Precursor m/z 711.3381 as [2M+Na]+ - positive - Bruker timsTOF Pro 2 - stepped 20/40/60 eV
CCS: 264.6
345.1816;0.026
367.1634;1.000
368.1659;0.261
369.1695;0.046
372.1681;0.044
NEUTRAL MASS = 344.1736
FORMULA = C19H24N2O4
PRECURSOR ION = C38H48N4NaO8+
